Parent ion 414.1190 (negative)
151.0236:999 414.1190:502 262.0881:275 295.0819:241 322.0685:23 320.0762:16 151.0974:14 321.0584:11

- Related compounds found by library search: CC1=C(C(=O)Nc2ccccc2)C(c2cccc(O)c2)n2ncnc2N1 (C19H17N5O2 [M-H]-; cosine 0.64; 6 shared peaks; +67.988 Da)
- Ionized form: [M-H]-
- Monoisotopic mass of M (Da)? 415.1256
- Suggest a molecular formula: C20H16F3N5O2
- Annotated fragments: 295.0819 C13H10F3N4O-; 262.0881 C17H12NO2-; 151.0236 C3H2F3N4-
- SMILES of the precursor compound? CC1=C(C(=O)Nc2ccccc2)C(c2cccc(O)c2)n2nc(C(F)(F)F)nc2N1
- Which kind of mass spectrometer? Bruker timsTOF Pro 2
- Energy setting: 20 eV
- Collision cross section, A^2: 195.1
